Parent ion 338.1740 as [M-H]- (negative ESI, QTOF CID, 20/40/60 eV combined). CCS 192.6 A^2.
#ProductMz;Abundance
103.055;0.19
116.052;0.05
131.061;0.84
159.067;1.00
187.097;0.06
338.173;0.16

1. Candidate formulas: C15H30ClNO5 (+0.1 ppm), C17H21N7O (+1.5 ppm), C17H29N3S2 (+2.9 ppm), C12H21F4N7 (+5.4 ppm); 34 CHNOPSFCl formulas within 10 ppm
2. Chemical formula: C17H21N7O
3. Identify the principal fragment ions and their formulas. 187.097 C10H11N4-; 159.067 C8H7N4-
4. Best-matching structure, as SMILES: Cc1ccc(-c2nnn(C(C)C(=O)Nc3c(C)nn(C)c3C)n2)cc1
